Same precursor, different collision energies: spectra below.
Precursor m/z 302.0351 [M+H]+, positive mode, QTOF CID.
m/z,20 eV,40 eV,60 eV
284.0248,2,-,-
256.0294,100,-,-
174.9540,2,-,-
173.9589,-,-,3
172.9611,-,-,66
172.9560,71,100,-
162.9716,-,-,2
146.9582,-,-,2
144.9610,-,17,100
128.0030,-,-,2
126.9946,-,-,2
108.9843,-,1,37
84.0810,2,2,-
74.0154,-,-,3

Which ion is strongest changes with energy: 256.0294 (C12H12Cl2NO+) at the low end, 144.9610 (C6H3Cl2+) at the high end.
{"fragments": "256.0294 C12H12Cl2NO+; 172.9560 C7H3Cl2O+; 144.9610 C6H3Cl2+; 108.9843 C6H2Cl+", "formula": "C13H13Cl2NO3", "smiles": "O=C(NC1(C(=O)O)CCCC1)c1cc(Cl)ccc1Cl"}
